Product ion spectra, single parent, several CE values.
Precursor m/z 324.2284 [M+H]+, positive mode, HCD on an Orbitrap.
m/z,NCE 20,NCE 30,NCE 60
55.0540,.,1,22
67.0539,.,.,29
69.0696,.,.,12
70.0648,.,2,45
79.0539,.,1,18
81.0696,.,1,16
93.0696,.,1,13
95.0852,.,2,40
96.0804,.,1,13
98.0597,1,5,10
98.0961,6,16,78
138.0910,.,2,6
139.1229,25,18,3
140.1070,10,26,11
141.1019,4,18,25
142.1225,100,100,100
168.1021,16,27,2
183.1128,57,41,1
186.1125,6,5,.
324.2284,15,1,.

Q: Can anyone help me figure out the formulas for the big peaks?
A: 183.1128 C9H15N2O2+; 168.1021 C9H14NO2+; 142.1225 C8H16NO+; 141.1019 C7H13N2O+; 140.1070 C8H14NO+; 139.1229 C8H15N2+; 98.0961 C6H12N+; 96.0804 C6H10N+
Q: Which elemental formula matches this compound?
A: C17H29N3O3
Q: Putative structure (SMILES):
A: CC(=O)N1CCC(NC(=O)N2CCC(C3CCOC3)C2)C(C)C1
